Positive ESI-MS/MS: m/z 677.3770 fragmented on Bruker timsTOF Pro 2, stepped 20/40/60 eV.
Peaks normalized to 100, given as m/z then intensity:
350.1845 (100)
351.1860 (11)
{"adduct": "[2M+Na]+", "formula": "C19H25N3O2", "fragments": "350.1845 C19H25N3NaO2+"}
